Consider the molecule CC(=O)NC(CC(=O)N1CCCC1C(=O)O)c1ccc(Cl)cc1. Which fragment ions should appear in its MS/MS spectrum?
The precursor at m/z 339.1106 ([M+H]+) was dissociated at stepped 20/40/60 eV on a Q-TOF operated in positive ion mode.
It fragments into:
70.065:46 C4H8N+; 102.047:18 C8H6+; 114.055:59 C5H8NO2+; 116.071:92 C5H10NO2+; 137.016:39 C8H6Cl+; 140.027:97 C7H7ClN+; 165.011:100 C9H6ClO+; 182.037:37 C9H9ClNO+; 224.048:34 C11H11ClNO2+; 280.074:17 C14H15ClNO3+
CCS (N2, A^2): 176.2
